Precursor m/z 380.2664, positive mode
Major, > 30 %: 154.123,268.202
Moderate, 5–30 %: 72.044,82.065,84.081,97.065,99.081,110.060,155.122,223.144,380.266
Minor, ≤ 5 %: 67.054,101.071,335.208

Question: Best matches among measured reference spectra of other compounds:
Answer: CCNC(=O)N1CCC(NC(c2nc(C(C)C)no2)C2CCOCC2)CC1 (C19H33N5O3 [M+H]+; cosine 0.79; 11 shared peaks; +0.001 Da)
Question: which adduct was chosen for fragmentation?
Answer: [M+H]+
Question: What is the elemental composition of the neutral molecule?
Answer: C19H33N5O3
Question: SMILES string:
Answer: CC(C)c1noc(C(NC2CCN(C(=O)N(C)C)CC2)C2CCOCC2)n1
Question: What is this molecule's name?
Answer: N,N-dimethyl-4-{[(oxan-4-yl)[3-(propan-2-yl)-1,2,4-oxadiazol-5-yl]methyl]amino}piperidine-1-carboxamide
Question: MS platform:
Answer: Bruker timsTOF Pro 2
Question: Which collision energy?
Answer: stepped 20/40/60 eV
Question: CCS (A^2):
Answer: 194.7
